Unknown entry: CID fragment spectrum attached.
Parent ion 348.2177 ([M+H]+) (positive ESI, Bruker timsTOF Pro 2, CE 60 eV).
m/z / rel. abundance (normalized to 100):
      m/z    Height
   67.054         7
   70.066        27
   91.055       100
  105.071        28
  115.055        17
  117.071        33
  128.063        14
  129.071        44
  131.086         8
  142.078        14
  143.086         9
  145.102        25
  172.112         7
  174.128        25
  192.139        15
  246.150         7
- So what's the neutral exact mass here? 347.2097
- Any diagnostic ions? 91.055 = benzyl/tropylium
- Molecular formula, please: C20H29NO4
- What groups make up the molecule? amide; alcohol; benzene ring; piperidine
- Molecular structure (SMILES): O=C(CCOC1CCOCC1)N1CCC(c2ccccc2)C(CO)C1
